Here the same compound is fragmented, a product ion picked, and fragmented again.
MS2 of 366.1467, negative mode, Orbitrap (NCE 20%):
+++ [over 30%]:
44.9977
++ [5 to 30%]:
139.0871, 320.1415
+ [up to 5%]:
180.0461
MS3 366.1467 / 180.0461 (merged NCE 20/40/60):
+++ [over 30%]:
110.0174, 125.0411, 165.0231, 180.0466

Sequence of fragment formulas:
C17H21FN3O5-, minus C8H14N2O3 gives C9H7FNO2-
Which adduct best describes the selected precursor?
[M+HCOO]-
What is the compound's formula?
C16H20FN3O3
Compound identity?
4-cyclopropyl-N-[(3-fluoro-5-methoxyphenyl)methyl]-3-oxopiperazine-1-carboxamide
Best-matching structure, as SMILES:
COc1cc(F)cc(CNC(=O)N2CCN(C3CC3)C(=O)C2)c1
